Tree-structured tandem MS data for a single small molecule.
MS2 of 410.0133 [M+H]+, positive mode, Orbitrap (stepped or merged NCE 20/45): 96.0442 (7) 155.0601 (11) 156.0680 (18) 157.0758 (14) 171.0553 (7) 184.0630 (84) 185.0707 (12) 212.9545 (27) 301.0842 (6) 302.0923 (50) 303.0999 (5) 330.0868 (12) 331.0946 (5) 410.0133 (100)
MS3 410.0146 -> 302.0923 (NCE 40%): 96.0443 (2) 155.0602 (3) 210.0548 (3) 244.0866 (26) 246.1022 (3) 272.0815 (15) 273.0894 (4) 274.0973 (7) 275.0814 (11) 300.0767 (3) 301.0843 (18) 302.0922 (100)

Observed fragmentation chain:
C19H13BrN3O3+ -(CHBrO)-> C18H12N3O2+
Question: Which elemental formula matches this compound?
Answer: C19H12BrN3O3
Question: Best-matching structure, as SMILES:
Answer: c1cccn2c(N=Cc3cc4c(cc3Br)OCO4)c(-c3ccco3)nc12
Question: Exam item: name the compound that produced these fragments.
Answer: N-[(6-bromo-1,3-benzodioxol-5-yl)methylene]-N-[2-(2-furyl)imidazo[1,2-a]pyridin-3-yl]amine
